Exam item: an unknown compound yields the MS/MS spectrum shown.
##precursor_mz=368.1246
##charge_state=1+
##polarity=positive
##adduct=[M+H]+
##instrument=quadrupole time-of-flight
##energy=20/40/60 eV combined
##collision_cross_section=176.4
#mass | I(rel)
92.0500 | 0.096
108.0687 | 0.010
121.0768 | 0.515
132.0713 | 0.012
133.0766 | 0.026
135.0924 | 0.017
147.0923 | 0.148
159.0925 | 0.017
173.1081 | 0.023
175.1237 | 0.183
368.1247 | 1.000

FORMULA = C17H19F2N3O2S
SMILES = Cc1cccc(N2CCC(NS(=O)(=O)c3cccc(F)c3F)CC2)n1
